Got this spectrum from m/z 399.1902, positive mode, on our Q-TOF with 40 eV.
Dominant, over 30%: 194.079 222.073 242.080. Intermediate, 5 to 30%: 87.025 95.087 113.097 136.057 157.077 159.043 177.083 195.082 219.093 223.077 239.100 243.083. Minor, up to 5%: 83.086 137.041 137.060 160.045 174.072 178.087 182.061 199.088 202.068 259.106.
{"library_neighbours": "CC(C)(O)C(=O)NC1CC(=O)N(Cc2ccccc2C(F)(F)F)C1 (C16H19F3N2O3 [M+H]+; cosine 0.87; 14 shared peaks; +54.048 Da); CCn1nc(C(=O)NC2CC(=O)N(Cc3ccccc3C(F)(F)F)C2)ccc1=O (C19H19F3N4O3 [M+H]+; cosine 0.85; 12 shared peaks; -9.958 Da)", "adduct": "[M+H]+", "formula": "C20H25F3N2O3", "precursor_ion": "C20H26F3N2O3+", "fragments": "259.106 C12H14F3N2O+, 159.043 C8H6F3+, 113.097 C7H13O+, 95.087 C7H11+", "smiles": "c1cccc(CN2CC(NC(=O)C3(CC)CCOCC3)CC2=O)c1C(F)(F)F", "name": "4-ethyl-N-(5-oxo-1-{[2-(trifluoromethyl)phenyl]methyl}pyrrolidin-3-yl)oxane-4-carboxamide"}
